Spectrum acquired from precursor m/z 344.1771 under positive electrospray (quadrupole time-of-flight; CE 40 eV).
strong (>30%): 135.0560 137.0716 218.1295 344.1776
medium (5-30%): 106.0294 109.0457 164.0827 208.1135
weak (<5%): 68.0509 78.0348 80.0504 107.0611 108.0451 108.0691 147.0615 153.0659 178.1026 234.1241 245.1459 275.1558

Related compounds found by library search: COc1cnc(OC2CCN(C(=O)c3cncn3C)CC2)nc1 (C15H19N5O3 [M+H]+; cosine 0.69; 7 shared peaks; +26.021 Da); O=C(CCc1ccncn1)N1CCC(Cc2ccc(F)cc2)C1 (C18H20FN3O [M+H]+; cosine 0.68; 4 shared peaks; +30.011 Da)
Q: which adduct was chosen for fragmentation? [M+H]+
Anyone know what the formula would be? C19H22FN3O2
What's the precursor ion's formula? C19H23FN3O2+
Product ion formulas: 234.1241 C12H16N3O2+; 208.1135 C12H15FNO+; 109.0457 C7H6F+
Annotation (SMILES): CNc1ccc(C(=O)N2CCC(CO)(Cc3ccc(F)cc3)C2)cn1
